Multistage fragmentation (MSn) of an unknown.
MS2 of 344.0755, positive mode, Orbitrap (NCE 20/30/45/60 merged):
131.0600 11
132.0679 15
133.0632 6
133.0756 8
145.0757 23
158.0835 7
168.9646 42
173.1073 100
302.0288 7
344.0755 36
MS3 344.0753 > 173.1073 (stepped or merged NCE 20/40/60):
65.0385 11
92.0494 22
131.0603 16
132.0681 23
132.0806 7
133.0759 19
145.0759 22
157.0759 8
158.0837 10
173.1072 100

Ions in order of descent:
C17H19BrN3+ -(C6H6BrN)-> C11H13N2+
Adduct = [M+H]+
Formula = C17H18BrN3
Smiles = CCCn1c(CNc2ccc(Br)cc2)nc2ccccc21
